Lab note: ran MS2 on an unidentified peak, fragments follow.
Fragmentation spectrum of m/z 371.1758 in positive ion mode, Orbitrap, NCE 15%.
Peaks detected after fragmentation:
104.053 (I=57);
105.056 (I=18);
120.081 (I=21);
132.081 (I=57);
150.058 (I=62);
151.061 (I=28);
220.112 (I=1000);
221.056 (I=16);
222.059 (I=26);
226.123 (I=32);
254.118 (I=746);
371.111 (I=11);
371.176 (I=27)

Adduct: [M+H]+
Formula: C24H22N2O2
Groups: amide; benzene ring; indole
Smiles: C(CNC(=O)COc1ccccc1)(c1ccccc1)c1c[nH]c2ccccc12
